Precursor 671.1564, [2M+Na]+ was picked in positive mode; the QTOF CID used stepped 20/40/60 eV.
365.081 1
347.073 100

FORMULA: C16H17FO4S
